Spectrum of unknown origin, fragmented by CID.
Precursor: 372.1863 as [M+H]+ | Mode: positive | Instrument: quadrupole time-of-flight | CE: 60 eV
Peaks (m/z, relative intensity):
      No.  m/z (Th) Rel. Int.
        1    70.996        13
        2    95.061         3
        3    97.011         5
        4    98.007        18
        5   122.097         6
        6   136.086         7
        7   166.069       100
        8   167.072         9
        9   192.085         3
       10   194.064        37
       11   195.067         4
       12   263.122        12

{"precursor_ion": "C19H26N5OS+", "formula": "C19H25N5OS", "smiles": "Cc1nccc(N2CCN(C(=O)c3sc(C4CCCC4)nc3C)CC2)n1"}
